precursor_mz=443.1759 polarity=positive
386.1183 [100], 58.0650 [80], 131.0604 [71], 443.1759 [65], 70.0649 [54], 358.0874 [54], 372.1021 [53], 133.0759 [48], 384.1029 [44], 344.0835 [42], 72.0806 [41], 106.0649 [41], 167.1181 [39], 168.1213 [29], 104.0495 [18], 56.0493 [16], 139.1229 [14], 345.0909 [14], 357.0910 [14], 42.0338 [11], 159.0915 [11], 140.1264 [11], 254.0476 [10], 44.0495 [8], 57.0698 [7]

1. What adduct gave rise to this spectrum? [M+H]+
2. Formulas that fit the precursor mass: C19H24F6N2O3 (-1.1 ppm), C21H28ClF5O2 (-2.7 ppm), C25H23ClN6 (+3.1 ppm); 103 CHNOPSFCl formulas within 5 ppm
3. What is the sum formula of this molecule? C25H23ClN6
4. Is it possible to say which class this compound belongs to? Phenylbenzimidazoles
5. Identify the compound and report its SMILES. CN1CCN(c2ccc3nc(-c4ccc5nc(-c6ccc(Cl)cc6)[nH]c5c4)[nH]c3c2)CC1
6. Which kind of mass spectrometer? Orbitrap ID-X
7. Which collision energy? 60% (normalized)
